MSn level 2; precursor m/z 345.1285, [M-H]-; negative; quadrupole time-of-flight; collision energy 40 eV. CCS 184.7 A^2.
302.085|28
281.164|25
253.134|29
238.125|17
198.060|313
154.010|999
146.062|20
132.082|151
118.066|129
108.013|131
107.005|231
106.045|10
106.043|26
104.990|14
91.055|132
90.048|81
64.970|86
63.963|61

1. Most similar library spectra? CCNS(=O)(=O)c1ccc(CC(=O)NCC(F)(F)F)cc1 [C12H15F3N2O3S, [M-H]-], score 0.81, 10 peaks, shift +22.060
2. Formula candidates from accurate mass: C18H22N2O3S (+1.9 ppm), C16H24F2N2S2 (+2.5 ppm), C17H24ClFO4 (+3.1 ppm), C17H27ClO3S (-3.4 ppm); 78 CHNOPSFCl formulas within 10 ppm
3. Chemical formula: C18H22N2O3S
4. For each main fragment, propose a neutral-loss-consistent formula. 198.060 C9H12NO2S-, 154.010 C7H6O2S-, 132.082 C9H10N-, 118.066 C8H8N-, 108.013 C2H6NO2S-, 107.005 C2H5NO2S-, 91.055 C7H7-, 64.970 HO2S-
5. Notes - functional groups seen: amide, sulfonamide, benzene ring
6. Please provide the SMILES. CCNS(=O)(=O)c1ccc(CC(=O)NCc2cccc(C)c2)cc1
